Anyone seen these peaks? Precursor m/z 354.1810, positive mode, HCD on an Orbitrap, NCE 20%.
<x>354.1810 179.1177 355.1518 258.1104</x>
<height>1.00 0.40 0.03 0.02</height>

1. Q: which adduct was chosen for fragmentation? [M+H]+
2. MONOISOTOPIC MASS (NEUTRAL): 353.1739
3. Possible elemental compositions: C10H21F2N9O3 (+0.5 ppm), C20H23N3O3 (-0.6 ppm), C12H27N5O5S (+1.2 ppm), C13H23N9OS (-2.6 ppm), C13H20FN9O2 (+3.8 ppm); 21 CHNOPSFCl formulas within 5 ppm
4. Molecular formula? C20H23N3O3
5. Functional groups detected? amide, benzene ring, furan, imidazole
6. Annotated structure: CCn1ccnc1C1OCCCC1NC(=O)c1oc2ccccc2c1C
